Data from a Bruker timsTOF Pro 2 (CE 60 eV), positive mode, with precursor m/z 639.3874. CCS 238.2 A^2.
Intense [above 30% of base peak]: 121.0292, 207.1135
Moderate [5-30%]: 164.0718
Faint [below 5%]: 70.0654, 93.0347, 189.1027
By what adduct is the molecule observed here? [2M+H]+. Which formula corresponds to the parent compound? C17H25N3O3. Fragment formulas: 207.1135 C11H15N2O2+, 164.0718 C9H10NO2+, 121.0292 C7H5O2+. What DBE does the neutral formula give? 7. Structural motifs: amide; phenol; urea; benzene ring; piperazine. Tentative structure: CC(C)C(C)NC(=O)N1CCN(C(=O)c2cccc(O)c2)CC1.
